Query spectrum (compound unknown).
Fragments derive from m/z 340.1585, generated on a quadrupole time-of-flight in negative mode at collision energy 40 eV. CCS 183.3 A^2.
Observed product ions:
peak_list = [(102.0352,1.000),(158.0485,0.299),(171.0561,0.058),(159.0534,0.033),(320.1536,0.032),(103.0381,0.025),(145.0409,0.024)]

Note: [M-H]- assumed; M = 340.1585 + 1.0073 = 341.1658 Da.
Taking C18H20FN5O from the 37 candidates at 10 ppm (+1.7 ppm error, RDBE 11).
What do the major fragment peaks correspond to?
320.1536 C18H18N5O-, loss of hydrogen fluoride (FH)
171.0561 C10H7N2O-, loss of C8H12FN3
102.0352 C7H4N-, loss of C11H15FN4O
Q: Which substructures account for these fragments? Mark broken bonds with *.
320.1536 *C1CC(CNC(=O)c2ccc(C#N)cc2)N(Cc2ccnn2C)C1
171.0561 *C(*)CNC(=O)c1ccc(C#N)cc1
102.0352 *c1ccc(C#N)cc1
The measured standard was 4-cyano-N-{[(2S,4S)-4-fluoro-1-[(1-methyl-1H-pyrazol-5-yl)methyl]pyrrolidin-2-yl]methyl}benzamide (C18H20FN5O), SMILES Cn1nccc1CN1CC(F)CC1CNC(=O)c1ccc(C#N)cc1.
